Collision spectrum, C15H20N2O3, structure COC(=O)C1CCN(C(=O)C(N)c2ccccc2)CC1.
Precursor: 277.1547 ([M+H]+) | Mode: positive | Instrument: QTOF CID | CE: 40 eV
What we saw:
strong (>30%): 232.134 [C14H18NO2+]
medium (5-30%): 79.055 [C6H7+] 82.066 [C5H8N+] 91.055 [C7H7+] 106.066 [C7H8N+] 112.076 [C6H10NO+]
weak (<5%): 144.103 [C7H14NO2+] 172.113 [C12H14N+]
